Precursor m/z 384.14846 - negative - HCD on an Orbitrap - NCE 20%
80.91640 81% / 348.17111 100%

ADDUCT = [M+Cl]-
FORMULA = C21H23N3O2
FRAGMENTS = 348.17111 C21H22N3O2-
NEUTRAL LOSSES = ClH (hydrogen chloride) to 348.17111
CLASS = Organoheterocyclic compounds > Indoles and derivatives > Tryptamines and derivatives
GROUPS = amide; secondary amine; benzene ring; indole
NAME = Panobinostat
SMILES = Cc1[nH]c2ccccc2c1CCNCc1ccc(C=CC(=O)NO)cc1
